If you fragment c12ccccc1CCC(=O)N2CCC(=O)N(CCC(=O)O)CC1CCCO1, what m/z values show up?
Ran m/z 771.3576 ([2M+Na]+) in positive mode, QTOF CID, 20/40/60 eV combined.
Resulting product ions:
m/z:
178.084 196.095 242.079 397.174
Relative:
7 5 10 100
ion:
[C8H13NNaO2+] [C8H15NNaO3+] [C12H13NNaO3+] [C20H26N2NaO5+]
